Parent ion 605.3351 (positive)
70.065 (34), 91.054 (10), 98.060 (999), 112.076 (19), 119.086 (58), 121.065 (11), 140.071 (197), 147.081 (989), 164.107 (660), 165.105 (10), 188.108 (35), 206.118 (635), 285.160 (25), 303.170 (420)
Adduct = [2M+H]+
Formula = C17H22N2O3
Fragments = 303.170 C17H23N2O3+; 206.118 C12H16NO2+; 164.107 C10H14NO+; 147.081 C10H11O+; 98.060 C5H8NO+
Smiles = Cc1cccc2c1OCC(NC(=O)CC1CCCC(=O)N1)C2
Instrument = Bruker timsTOF Pro 2
Collision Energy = 60 eV
Ccs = 248.9
